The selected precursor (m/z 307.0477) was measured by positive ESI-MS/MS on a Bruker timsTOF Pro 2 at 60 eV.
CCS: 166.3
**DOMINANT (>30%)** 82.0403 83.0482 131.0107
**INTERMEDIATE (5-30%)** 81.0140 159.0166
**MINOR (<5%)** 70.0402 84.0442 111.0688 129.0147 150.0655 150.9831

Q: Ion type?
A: [M+H]+
Q: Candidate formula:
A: C10H9F3N4O2S
Q: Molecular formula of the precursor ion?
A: C10H10F3N4O2S+
Q: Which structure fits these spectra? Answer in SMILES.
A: CN(Cc1nnc[nH]1)S(=O)(=O)c1cc(F)c(F)c(F)c1
